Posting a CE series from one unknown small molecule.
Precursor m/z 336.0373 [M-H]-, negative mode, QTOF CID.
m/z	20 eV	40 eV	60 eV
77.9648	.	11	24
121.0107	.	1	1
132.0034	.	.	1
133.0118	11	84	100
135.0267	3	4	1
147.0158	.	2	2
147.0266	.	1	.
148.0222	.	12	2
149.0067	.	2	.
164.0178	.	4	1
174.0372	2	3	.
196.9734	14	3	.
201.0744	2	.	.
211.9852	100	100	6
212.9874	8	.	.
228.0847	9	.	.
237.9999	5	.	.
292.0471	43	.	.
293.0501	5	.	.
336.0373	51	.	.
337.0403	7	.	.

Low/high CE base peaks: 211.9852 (C8H6NO2S2-) / 133.0118 (C8H5S-).
1. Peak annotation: 292.0471 C14H14NO2S2-; 211.9852 C8H6NO2S2-; 196.9734 C8H5O2S2-; 133.0118 C8H5S-; 77.9648 NO2S-
2. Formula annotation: C15H15NO4S2
3. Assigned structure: CC1C2CN(S(=O)(=O)c3csc4ccccc34)C1(C(=O)O)C2
4. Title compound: rac-(1R,4S,5S)-2-(1-benzothiophene-3-sulfonyl)-5-methyl-2-azabicyclo[2.1.1]hexane-1-carboxylic acid
